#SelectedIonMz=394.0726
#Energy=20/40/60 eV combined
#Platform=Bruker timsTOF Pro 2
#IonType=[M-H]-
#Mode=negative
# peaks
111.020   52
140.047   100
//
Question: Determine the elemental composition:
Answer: C16H15ClFN5O4
Question: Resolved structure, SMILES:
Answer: O=C1NC(=O)C2(CN(C(=O)NC3CC(=O)N(c4ccc(Cl)c(F)c4)C3)C2)N1
